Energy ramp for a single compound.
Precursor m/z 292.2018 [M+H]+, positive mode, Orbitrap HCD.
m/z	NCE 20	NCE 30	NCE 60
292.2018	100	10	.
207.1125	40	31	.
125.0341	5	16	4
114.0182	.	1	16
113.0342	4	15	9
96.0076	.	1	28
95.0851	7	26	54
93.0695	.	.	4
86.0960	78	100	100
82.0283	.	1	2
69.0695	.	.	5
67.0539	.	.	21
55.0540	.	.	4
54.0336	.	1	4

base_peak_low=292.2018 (C16H26N3O2+); base_peak_high=86.0960 (C5H12N+)
1. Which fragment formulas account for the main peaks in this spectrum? 207.1125 C11H15N2O2+; 125.0341 C5H5N2O2+; 113.0342 C4H5N2O2+; 96.0076 C4H2NO2+; 95.0851 C7H11+; 86.0960 C5H12N+; 67.0539 C5H7+
2. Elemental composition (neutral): C16H25N3O2
3. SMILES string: c1(C(=O)NCC2(N3CCCCC3)CCCCC2)ccon1
